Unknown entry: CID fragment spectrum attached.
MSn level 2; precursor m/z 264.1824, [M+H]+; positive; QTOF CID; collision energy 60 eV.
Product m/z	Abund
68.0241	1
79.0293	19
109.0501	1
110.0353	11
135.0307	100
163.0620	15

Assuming [M+H]+, subtracting the adduct gives 264.1824 - 1.0073 = 263.1751 Da for the neutral.
Filtering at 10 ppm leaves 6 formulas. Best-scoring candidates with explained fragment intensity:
C13H21N5O +2.0 ppm, 100%
C13H29NS2 +3.7 ppm, 78%
C11H26N3O2P -4.3 ppm, 78%
C12H25NO5 +7.0 ppm, 79%
Going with C13H21N5O here - most fragments fit it, +2.0 ppm off, RDBE 6.
Candidate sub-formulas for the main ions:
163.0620 C7H7N4O+, loss of C6H15N
135.0307 C5H3N4O+, loss of C8H19N
Give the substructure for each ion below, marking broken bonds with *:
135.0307 *c1nc(=O)c2cn[nH]c2[nH]1
These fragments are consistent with 6-[ethyl(2-ethylbutyl)amino]-1H,4H,7H-pyrazolo[3,4-d]pyrimidin-4-one, C13H21N5O (CCC(CC)CN(CC)c1nc(=O)c2cn[nH]c2[nH]1).
